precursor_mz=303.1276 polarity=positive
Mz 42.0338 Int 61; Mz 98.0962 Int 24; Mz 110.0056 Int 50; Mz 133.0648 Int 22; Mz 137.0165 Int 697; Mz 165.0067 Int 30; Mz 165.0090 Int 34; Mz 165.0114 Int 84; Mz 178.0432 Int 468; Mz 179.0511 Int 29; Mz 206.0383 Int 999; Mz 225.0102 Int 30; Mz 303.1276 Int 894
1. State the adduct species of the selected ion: [M+H]+
2. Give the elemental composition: C15H18N4OS
3. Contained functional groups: amide; piperidine; thiophene; pyrimidine
4. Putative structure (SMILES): c1(C)nc(N)c2c(C)c(C(=O)N3CCCC4CC43)sc2n1
5. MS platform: Orbitrap ID-X
6. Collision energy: stepped or merged NCE 20/45/60
